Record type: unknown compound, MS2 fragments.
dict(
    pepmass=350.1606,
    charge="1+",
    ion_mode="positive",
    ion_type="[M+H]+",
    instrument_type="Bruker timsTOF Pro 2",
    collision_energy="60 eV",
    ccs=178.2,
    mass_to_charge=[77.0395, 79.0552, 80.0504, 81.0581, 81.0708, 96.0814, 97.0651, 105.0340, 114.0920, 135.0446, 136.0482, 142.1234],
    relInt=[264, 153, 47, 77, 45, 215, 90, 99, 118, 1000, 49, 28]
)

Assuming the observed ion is [M+H]+, M is 350.1606 - 1.0073 = 349.1533 Da.
Filtering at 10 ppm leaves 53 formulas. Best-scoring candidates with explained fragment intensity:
C11H23N7O4S +0.3 ppm, 100%
C19H19N5O2 -1.6 ppm, 98%
C18H23NO6 +2.3 ppm, 98%
C12H24N5O5P +5.2 ppm, 100%
C11H20FN7O5 +6.7 ppm, 100%
Explained-intensity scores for C18H23NO6 and C11H23N7O4S are indistinguishable; the molecular formula is C18H23NO6 (+2.3 ppm, RDBE 8).
Key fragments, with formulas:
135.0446 C8H7O2+, loss of C10H17NO4; methylenedioxybenzyl or methoxybenzoyl
114.0920 C6H12NO+, loss of C12H12O5
105.0340 C7H5O+, loss of C11H19NO5
97.0651 C6H9O+, loss of C12H15NO5
96.0814 C6H10N+, loss of C12H14O6
81.0581 C5H7N+, loss of C13H17O6
80.0504 C5H6N+, loss of C13H18O6
79.0552 C6H7+, loss of C12H17NO6
77.0395 C6H5+, loss of C12H19NO6; phenyl
Bond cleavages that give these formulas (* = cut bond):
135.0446 *Cc1ccc2c(c1)OCO2
97.0651 *C(OCC)C(*)(C)C
The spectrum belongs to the C18H23NO6 compound CCOC1CC(NC(=O)Cc2ccc3c(c2)OCO3)(C(=O)O)C1(C)C.
